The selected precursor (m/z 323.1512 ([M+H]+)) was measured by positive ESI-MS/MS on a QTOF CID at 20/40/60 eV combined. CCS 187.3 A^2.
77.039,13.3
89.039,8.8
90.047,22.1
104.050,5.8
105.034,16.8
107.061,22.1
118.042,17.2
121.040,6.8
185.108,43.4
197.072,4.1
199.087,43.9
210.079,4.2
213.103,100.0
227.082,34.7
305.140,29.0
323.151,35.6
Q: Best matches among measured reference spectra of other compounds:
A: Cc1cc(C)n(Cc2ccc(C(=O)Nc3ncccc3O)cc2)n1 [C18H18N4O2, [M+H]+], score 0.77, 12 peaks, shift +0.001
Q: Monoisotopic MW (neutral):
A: 322.1430
Q: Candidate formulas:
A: C13H21F3N4S (+0.1 ppm), C11H23F4N2O2P (+1.9 ppm), C18H18N4O2 (+2.9 ppm), C14H26O6S (-3.4 ppm), C14H24ClFN2O3 (-6.3 ppm); 38 CHNOPSFCl formulas within 10 ppm
Q: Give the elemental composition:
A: C18H18N4O2
Q: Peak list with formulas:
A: 305.140 C18H17N4O+, 227.082 C13H11N2O2+, 213.103 C13H13N2O+, 199.087 C12H11N2O+, 185.108 C12H13N2+
Q: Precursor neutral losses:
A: H2O (water) to 305.140
Q: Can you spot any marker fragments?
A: 105.034 = benzoyl, 77.039 = phenyl
Q: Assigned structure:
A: Cc1cc(C)n(Cc2ccc(C(=O)Nc3cnccc3O)cc2)n1
